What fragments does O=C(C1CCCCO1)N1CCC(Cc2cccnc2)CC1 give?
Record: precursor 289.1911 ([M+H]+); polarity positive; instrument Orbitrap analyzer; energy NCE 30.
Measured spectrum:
(43.0179, 3) C2H3O+
(57.0698, 6) C4H9+
(67.0541, 8) C5H7+
(85.0647, 100) C5H9O+
(134.0964, 7) C9H12N+
(177.1386, 86) C11H17N2+
(203.1181, 2) C12H15N2O+
(289.1912, 26) C17H25N2O2+
